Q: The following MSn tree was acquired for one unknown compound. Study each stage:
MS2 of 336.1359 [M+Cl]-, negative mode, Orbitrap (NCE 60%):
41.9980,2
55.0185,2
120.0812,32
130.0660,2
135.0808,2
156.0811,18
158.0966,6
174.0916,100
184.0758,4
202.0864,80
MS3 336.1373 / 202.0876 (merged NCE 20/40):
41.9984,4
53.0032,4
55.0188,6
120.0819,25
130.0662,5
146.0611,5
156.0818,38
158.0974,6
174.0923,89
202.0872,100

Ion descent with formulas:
C18H23ClNO3-, minus C6H11ClO gives C12H12NO2-
{"formula": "C18H23NO3", "smiles": "Cc1ccc(C)c(NC(=O)C2CC(=O)OC23CCCCC3)c1", "name": "N-(2,5-dimethylphenyl)-2-oxo-1-oxaspiro[4.5]decane-4-carboxamide"}
